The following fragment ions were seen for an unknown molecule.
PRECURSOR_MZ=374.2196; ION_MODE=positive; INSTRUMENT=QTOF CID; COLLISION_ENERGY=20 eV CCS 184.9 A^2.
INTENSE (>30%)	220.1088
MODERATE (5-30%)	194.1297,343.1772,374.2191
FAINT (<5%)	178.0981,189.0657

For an [M+H]+ ion, the uncharged species has mass 374.2196 - 1.0073 = 373.2123 Da.
10 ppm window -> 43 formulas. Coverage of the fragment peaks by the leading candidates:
C19H27N5O3 +2.5 ppm, 100%
C14H28ClN9O +4.8 ppm, 100%
C14H25F2N9O -7.2 ppm, 100%
Fragment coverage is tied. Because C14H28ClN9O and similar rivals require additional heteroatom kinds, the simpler C19H27N5O3 is chosen (+2.5 ppm; RDBE 9).
Main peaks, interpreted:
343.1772 C18H23N4O3+, loss of methylamine (CH5N)
220.1088 C11H14N3O2+, loss of C8H14N2O
194.1297 C10H16N3O+, loss of C9H12N2O2
Correct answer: n1oc(C)c(CC(C)NC(=O)C2CCC(=O)N(C)C2c2cnn(C)c2)c1C with formula C19H27N5O3
